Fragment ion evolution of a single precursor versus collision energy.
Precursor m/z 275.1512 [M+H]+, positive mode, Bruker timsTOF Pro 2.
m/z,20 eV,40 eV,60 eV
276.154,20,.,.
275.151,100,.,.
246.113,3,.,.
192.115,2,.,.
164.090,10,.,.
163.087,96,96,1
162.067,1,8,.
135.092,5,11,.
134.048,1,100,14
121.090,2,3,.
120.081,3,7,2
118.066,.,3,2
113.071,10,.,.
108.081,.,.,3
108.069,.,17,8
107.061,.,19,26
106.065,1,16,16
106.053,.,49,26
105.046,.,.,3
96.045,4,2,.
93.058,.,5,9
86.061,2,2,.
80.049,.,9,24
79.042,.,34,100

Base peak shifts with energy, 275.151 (C14H19N4O2+) first, then 79.042 (C5H5N+) at the top of the ramp.
FRAGMENTS: 163.087 C9H11N2O+, 135.092 C8H11N2+, 134.048 C7H6N2O+, 113.071 C5H9N2O+, 108.069 C6H8N2+, 107.061 C6H7N2+, 106.065 C7H8N+, 106.053 C6H6N2+
FORMULA: C14H18N4O2
SMILES: c1cc(C(CC)NC(=O)Nc2c(C)noc2C)ccn1
